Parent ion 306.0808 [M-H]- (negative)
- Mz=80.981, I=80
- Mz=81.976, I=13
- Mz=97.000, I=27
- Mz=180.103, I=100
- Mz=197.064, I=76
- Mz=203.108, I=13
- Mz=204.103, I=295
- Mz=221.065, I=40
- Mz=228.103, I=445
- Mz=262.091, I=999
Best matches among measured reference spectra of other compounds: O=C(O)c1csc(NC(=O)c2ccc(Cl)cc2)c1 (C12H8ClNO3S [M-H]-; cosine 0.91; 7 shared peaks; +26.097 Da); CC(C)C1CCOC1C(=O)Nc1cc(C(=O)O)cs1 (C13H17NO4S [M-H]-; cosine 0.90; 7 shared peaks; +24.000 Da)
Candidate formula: C15H17NO4S
Major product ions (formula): 262.091 C14H16NO2S-, 180.103 C10H14NO2-, 80.981 C4HS-
Suggested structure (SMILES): O=C(O)c1csc(NC(=O)C23CC4CC(CC(C4)O2)C3)c1
Name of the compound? 5-{2-oxatricyclo[3.3.1.1,3,7]decane-1-amido}thiophene-3-carboxylic acid
Instrument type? Bruker timsTOF Pro 2
CE: 40 eV
CCS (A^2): 175.1
